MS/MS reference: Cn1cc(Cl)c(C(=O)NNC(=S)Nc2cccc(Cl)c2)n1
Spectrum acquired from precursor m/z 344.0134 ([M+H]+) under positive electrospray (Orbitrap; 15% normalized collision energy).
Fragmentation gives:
STRONG (over 30%): [175.0379 [C5H8ClN4O+]]
MEDIUM (5 to 30%): [143.0004 [C5H4ClN2O+], 161.0108, 216.9944 [C6H6ClN4OS+], 344.0127 [C12H12Cl2N5OS+]]
